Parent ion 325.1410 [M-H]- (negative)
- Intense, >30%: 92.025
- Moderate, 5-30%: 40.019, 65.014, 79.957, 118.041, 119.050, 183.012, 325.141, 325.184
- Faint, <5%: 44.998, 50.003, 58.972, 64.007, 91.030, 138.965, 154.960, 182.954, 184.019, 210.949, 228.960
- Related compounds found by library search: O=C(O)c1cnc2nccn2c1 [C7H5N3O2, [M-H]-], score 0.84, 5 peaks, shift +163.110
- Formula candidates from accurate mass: C21H20F2O (+0.2 ppm), C8H19F5N6O2 (-2.1 ppm), C16H18N6O2 (-2.6 ppm), C14H17F3N6 (+4.9 ppm); 25 CHNOPSFCl formulas within 5 ppm
- So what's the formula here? C16H18N6O2
- What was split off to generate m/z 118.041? C10H13N3O2
- Output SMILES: O1CCCC(c2cc(NC(=O)c3nccn4ccnc34)n(C)n2)C1
- Instrument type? Orbitrap ID-X, MSn scans merged into one pseudo-MS2
- Which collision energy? stepped or merged NCE 20/40/45/60
